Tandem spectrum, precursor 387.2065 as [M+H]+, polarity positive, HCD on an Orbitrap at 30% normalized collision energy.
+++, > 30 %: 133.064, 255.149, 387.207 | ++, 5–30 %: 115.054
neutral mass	386.1994
candidate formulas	C25H26N2O2 (-0.5 ppm), C19H31ClF4O (-1.9 ppm), C15H32FN2O6P (+2.6 ppm); 37 CHNOPSFCl formulas within 5 ppm
formula	C25H26N2O2
fragments	255.149 C16H19N2O+; 133.064 C9H9O+; 115.054 C9H7+
smiles	CCC(CC)(C1=NC2c3ccccc3CC2O1)C1=NC2c3ccccc3CC2O1
